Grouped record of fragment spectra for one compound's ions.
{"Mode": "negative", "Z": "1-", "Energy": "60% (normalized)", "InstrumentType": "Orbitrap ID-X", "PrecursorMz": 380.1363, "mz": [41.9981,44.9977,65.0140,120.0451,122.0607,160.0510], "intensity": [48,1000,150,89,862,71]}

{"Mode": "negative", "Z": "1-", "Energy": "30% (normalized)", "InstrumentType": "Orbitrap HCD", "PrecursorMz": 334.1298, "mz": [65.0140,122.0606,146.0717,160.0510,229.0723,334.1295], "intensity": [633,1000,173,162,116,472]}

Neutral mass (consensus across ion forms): 335.1381 from 380.1363 as [M+HCOO]-; 335.1371 from 334.1298 as [M-H]-
{"formula": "C18H17N5O2", "fragments": "from the [M-H]- precursor, 122.0606 C7H8NO-", "smiles": "Cc1ccc(O)cc1Nc1ccnc(Nc2cccc(C(N)=O)c2)n1", "name": "Lck inhibitor 2"}
